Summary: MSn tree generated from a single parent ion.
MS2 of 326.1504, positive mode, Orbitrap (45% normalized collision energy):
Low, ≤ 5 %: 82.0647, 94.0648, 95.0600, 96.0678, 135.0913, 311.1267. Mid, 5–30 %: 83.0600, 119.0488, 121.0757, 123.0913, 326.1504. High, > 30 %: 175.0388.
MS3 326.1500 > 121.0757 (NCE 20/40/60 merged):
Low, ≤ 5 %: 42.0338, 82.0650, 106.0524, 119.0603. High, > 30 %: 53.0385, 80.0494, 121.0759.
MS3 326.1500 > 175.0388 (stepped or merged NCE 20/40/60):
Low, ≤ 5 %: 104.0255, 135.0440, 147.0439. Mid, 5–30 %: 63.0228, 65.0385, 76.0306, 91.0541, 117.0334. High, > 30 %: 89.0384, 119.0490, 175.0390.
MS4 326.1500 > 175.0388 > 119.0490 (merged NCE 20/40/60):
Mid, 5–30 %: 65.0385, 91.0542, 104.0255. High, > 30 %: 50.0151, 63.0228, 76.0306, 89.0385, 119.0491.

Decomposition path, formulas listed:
C18H20N3O3+ -(C11H11NO3)-> C7H9N2+
C18H20N3O3+ -(C8H13N3)-> C10H7O3+ -(C2O2)-> C8H7O+
1. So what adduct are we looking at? [M+H]+
2. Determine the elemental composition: C18H19N3O3
3. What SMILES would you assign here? c1(OC)cccc2cc(C(=O)N3CC(Cn4ccnc4C)C3)oc12
